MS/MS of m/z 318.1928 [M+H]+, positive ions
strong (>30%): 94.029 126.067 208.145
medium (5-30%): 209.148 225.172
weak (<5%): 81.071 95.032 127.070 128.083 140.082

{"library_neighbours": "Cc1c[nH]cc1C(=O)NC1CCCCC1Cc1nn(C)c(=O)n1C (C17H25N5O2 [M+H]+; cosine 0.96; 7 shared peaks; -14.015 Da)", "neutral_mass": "317.1852", "formula": "C16H23N5O2", "smiles": "Cn1nc(CC2CCCCC2NC(=O)c2cc[nH]c2)n(C)c1=O", "instrument": "Bruker timsTOF Pro 2", "collision_energy": "40 eV", "ccs": "178.0"}
